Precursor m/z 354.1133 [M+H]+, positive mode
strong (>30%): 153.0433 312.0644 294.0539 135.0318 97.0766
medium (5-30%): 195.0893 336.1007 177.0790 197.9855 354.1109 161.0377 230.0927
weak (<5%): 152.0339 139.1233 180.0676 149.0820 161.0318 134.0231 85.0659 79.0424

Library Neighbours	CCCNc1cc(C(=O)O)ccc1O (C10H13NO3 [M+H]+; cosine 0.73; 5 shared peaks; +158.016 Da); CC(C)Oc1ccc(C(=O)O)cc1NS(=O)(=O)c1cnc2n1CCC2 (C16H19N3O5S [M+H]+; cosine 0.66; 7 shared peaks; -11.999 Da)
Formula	C15H19N3O5S
Fragments	312.0644 C12H14N3O5S+; 294.0539 C12H12N3O4S+; 135.0318 C7H5NO2+
Smiles	Cc1cnn(C)c1S(=O)(=O)Nc1cccc(C(=O)O)c1OC(C)C
Instrument	Bruker timsTOF Pro 2
Collision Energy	20 eV
Ccs	245.9
